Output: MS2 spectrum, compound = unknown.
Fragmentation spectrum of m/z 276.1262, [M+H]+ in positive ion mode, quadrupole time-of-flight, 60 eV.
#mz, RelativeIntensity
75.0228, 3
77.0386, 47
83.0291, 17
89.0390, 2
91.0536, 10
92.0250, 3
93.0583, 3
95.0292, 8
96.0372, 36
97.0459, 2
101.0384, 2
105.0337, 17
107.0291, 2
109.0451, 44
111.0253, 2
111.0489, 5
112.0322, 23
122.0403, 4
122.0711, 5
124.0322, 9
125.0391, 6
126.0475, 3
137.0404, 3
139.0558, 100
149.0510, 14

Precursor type [M+H]+; M(neutral) = 276.1262 - 1.0073 = 275.1189 Da.
At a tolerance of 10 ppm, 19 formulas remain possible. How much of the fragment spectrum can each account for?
C10H15F2N5O2 -1.7 ppm, 94%
C13H14FN5O +2.5 ppm, 100%
C11H19FN3O2P -3.5 ppm, 94%
C12H19ClFN3O -4.2 ppm, 85%
C10H18FN5OS -9.8 ppm, 94%
The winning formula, C13H14FN5O, shows a +2.5 ppm deviation and RDBE 9.
Annotated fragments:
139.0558 C8H8FO+, loss of C5H7N5
109.0451 C7H6F+, loss of C6H9N5O; fluorobenzyl
105.0337 C7H5O+, loss of C6H10FN5
96.0372 C6H5F+, loss of C7H10N5O
77.0386 C6H5+, loss of C7H10FN5O; phenyl
Observed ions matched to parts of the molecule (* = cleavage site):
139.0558 *Cc1ccc(OC)c(F)c1
109.0451 *Cc1ccc(*)c(F)c1
105.0337 *c1ccc(OC)c(*)c1
96.0372 *c1ccc(*)c(F)c1
Match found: C13H14FN5O / COc1ccc(Cc2nnnn2CCCC#N)cc1F
